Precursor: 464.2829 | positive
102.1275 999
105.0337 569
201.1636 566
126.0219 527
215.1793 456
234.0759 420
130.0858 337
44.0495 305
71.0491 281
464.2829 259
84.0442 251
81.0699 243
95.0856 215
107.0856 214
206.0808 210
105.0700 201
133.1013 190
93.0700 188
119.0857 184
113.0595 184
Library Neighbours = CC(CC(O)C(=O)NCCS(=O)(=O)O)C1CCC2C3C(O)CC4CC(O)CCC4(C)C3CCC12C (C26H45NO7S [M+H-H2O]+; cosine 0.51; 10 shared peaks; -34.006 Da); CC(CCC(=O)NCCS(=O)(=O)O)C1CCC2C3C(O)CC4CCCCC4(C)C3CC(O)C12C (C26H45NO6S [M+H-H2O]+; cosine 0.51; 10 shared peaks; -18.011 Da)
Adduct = [M+H-2H2O]+
Formula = C26H45NO6S
Fragments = 215.1793 C16H23+, 201.1636 C15H21+, 126.0219 C2H8NO3S+, 102.1275 C6H16N+, 84.0442 C4H6NO+, 81.0699 C6H9+, 71.0491 C4H7O+, 44.0495 C2H6N+
Rdbe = 5
Class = Steroids and steroid derivatives / Bile acids, alcohols and derivatives
Smiles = CC(CCC(=O)NCCS(=O)(=O)O)C1CCC2C3C(O)CC4CC(O)CCC4(C)C3CCC12C
Instrument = Orbitrap ID-X, MSn scans merged into one pseudo-MS2
Collision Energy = NCE 20/30/40/60 merged
